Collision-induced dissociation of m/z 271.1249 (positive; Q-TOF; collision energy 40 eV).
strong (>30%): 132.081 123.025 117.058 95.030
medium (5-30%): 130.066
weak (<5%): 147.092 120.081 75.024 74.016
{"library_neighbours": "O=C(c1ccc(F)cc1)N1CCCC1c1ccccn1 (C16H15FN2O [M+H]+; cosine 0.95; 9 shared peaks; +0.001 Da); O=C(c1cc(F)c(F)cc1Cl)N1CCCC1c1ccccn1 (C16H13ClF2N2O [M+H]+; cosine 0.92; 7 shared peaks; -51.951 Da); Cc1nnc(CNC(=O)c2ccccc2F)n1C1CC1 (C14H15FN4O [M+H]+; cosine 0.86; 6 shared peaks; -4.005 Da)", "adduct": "[M+H]+", "formula": "C16H15FN2O", "fragments": "123.025 C7H4FO+; 117.058 C8H7N+; 95.030 C6H4F+", "smiles": "O=C(c1cccc(F)c1)N1CCCC1c1ccccn1"}
